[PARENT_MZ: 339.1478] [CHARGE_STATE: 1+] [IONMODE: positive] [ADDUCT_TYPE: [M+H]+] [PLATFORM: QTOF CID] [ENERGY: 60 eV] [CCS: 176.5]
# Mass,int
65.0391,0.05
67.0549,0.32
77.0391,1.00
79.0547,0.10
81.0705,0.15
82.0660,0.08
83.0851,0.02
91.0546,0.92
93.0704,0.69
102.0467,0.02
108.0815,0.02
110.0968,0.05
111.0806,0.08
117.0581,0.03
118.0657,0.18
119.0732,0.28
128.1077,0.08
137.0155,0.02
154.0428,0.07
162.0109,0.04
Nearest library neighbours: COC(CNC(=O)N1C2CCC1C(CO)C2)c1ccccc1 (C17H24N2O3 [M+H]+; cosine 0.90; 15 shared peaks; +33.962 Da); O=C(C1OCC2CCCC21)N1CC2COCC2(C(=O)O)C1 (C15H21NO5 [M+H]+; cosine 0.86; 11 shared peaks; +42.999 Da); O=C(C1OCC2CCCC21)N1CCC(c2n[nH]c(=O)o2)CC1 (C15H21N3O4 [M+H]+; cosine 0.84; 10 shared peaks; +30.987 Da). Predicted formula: C17H23ClN2O3. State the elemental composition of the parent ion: C17H24ClN2O3+. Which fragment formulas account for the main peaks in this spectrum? 119.0732 C8H9N+, 93.0704 C7H9+, 91.0546 C7H7+, 77.0391 C6H5+, 67.0549 C5H7+. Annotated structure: COC(CNC(=O)N1C2CCC1C(CO)C2)c1cccc(Cl)c1. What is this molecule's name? N-[2-(3-chlorophenyl)-2-methoxyethyl]-2-(hydroxymethyl)-7-azabicyclo[2.2.1]heptane-7-carboxamide.
